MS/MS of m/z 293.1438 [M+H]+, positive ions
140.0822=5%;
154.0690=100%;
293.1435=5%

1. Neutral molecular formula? C14H20N4OS
2. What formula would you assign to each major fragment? 154.0690 C8H12NS+; 140.0822 C6H10N3O+
3. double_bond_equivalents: 7
4. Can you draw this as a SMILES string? CCC(C)(NC(=O)C(C)n1cccn1)c1nc(C)cs1
5. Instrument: Bruker timsTOF Pro 2
6. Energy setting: 20 eV
7. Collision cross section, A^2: 163.3
